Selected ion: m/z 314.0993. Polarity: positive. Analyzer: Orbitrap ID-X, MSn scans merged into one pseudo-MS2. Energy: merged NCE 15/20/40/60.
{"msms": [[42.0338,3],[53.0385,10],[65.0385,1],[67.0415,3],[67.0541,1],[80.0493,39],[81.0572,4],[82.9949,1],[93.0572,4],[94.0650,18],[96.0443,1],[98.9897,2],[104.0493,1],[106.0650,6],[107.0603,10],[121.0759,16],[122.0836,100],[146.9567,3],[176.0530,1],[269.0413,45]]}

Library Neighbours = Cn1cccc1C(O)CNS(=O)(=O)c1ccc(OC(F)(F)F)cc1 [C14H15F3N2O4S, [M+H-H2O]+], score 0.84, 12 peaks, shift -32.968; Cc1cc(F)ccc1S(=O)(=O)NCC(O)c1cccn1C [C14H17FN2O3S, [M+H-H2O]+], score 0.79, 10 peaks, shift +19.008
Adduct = [M+H]+
Candidate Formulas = C13H19N3O2S2 (+0.5 ppm), C12H21ClFNO3S (+1.8 ppm), C8H14F3N7OS (-4.0 ppm); 28 CHNOPSFCl formulas within 5 ppm
Formula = C13H19N3O2S2
Fragments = 269.0413 C11H13N2O2S2+, 122.0836 C7H10N2+, 80.0493 C5H6N+
Neutral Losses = C2H7N (dimethylamine or ethylamine) to 269.0413
Smiles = CN(C)C(CNS(=O)(=O)c1cccs1)c1cccn1C
